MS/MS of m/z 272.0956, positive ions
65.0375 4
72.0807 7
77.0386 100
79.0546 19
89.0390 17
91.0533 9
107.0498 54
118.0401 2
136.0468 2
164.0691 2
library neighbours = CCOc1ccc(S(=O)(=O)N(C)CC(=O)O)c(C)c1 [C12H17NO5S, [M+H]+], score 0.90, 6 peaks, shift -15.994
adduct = [M+H]+
candidate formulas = C11H15FN3O2P (-1.0 ppm), C12H17NO4S (+1.8 ppm), C13H10FN5O (+5.1 ppm), C9H16ClF2N3O2 (-5.9 ppm), C16H9N5 (+9.3 ppm); 23 CHNOPSFCl formulas within 10 ppm
formula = C12H17NO4S
smiles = CCN(CC)S(=O)(=O)c1cc(C(=O)O)ccc1C
instrument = Bruker timsTOF Pro 2
collision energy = 60 eV
ccs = 155.6
